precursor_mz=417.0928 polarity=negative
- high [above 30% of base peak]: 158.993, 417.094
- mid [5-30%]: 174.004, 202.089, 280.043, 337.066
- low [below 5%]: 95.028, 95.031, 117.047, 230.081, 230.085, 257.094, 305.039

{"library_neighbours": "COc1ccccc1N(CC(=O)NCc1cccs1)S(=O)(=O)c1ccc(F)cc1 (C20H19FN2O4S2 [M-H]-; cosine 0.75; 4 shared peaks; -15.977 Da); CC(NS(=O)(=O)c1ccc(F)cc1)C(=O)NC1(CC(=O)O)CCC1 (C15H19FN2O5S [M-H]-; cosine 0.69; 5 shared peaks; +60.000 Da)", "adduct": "[M-H]-", "neutral_mass": "418.0999", "formula": "C20H19FN2O5S", "precursor_ion": "C20H18FN2O5S-", "smiles": "COc1ccccc1N(CC(=O)NCc1ccco1)S(=O)(=O)c1ccc(F)cc1", "name": "N-[(furan-2-yl)methyl]-2-[N-(2-methoxyphenyl)-4-fluorobenzenesulfonamido]acetamide", "instrument": "Bruker timsTOF Pro 2", "collision_energy": "20 eV", "ccs": "192.0"}
